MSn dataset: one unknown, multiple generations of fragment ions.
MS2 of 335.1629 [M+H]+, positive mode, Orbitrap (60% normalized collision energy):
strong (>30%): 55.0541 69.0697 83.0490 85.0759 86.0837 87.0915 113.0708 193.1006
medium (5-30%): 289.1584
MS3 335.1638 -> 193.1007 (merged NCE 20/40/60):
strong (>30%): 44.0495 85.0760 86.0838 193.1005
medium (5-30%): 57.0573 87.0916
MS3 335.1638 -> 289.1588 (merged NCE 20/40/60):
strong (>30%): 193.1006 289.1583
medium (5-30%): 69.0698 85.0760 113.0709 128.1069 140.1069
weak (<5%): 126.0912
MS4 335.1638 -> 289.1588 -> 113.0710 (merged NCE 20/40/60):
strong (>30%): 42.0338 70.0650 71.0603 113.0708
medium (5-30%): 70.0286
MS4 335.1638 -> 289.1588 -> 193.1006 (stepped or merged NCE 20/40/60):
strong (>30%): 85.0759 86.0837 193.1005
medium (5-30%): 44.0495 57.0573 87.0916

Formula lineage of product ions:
C14H27N2O5S+ -(C7H10O3)-> C7H17N2O2S+
C14H27N2O5S+ -(CH2O2)-> C13H25N2O3S+ -(C8H16O2S)-> C5H9N2O+
C14H27N2O5S+ -(CH2O2)-> C13H25N2O3S+ -(C6H8O)-> C7H17N2O2S+
1. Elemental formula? C14H26N2O5S
2. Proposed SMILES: CCCS(=O)(=O)N1CCN(C(=O)CC(C)(C)CC(=O)O)CC1
